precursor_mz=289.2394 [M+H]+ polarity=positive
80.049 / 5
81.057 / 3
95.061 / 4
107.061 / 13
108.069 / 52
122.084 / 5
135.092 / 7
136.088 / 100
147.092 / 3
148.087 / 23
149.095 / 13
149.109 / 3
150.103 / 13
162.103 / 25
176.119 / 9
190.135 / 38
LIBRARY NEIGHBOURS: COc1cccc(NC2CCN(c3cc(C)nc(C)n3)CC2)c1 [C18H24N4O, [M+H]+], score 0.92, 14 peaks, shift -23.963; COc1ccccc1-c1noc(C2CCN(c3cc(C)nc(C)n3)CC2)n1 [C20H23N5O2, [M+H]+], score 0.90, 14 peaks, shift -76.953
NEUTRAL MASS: 288.2314
CANDIDATE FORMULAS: C14H29FN4O (-1.4 ppm), C17H28N4 (+2.5 ppm), C16H33ClN2 (-3.8 ppm), C14H32N4S (-9.2 ppm); 5 CHNOPSFCl formulas within 10 ppm
FORMULA: C17H28N4
FRAGMENTS: 190.135 C11H16N3+, 162.103 C9H12N3+, 150.103 C8H12N3+, 149.095 C8H11N3+, 148.087 C8H10N3+, 136.088 C7H10N3+, 108.069 C6H8N2+, 107.061 C6H7N2+
RDBE: 6
SMILES: Cc1cc(N2CCC(NC3CCC3(C)C)CC2)nc(C)n1
INSTRUMENT: Bruker timsTOF Pro 2
COLLISION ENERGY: 60 eV
CCS: 181.4
